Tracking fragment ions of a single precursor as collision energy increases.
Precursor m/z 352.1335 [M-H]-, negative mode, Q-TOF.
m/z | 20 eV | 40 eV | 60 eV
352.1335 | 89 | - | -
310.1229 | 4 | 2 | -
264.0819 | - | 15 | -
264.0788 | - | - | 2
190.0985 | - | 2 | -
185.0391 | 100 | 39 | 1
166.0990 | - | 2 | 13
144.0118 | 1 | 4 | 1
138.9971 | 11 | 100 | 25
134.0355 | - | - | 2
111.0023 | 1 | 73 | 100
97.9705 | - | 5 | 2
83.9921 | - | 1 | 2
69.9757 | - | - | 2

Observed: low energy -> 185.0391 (C7H9N2O2S-) base peak; high energy -> 111.0023 (C4H3N2S-) base peak.
{"fragments": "264.0819 C12H14N3O2S-; 185.0391 C7H9N2O2S-; 138.9971 C5H3N2OS-; 111.0023 C4H3N2S-", "formula": "C16H23N3O4S", "smiles": "CCOC(=O)c1sc(NC(=O)C(NC(C)=O)C2CCCC2)nc1C"}
